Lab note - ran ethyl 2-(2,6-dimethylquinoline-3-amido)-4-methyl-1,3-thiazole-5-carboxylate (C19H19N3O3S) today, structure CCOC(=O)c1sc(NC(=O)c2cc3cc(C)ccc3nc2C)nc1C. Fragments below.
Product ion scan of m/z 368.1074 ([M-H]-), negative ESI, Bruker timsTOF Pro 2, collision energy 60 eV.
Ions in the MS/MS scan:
large, > 30 %	224.0833
medium, 5–30 %	156.0821 [C11H10N-] 181.0774 [C12H9N2-]
small, ≤ 5 %	112.0097 [C4H4N2S-] 206.0732
CCS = 198.3
